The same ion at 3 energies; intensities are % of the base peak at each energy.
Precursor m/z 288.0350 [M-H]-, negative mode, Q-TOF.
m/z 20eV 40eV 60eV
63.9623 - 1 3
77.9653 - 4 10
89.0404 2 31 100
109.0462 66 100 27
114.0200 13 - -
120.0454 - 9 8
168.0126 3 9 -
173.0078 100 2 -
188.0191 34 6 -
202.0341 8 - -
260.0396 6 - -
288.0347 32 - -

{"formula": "C11H12FNO5S", "smiles": "Cc1cccc(F)c1S(=O)(=O)N1CC(O)(C(=O)O)C1"}
